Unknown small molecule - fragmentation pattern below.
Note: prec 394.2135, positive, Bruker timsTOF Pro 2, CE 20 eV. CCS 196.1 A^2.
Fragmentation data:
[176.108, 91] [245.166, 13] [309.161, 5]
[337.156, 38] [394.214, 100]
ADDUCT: [M+H]+
FORMULA: C23H27N3O3
SMILES: CC1(C)CN(CC(=O)NCc2cccc(C(=O)NC3CC3)c2)c2ccccc2O1
